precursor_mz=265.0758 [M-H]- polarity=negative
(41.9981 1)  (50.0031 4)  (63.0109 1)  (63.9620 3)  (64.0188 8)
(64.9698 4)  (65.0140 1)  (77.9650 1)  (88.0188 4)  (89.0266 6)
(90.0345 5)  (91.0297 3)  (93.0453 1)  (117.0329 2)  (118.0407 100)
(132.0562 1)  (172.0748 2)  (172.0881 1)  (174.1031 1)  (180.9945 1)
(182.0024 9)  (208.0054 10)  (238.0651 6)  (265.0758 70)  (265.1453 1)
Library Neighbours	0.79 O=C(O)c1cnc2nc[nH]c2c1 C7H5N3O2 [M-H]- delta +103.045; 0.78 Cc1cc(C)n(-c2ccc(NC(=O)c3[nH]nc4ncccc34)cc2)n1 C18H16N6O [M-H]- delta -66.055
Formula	C11H14N4O2S
Precursor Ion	C11H13N4O2S-
Smiles	CCC1CC1NS(=O)(=O)c1cnn2ncccc12
Instrument	Orbitrap ID-X
Collision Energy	stepped or merged NCE 20/30/60
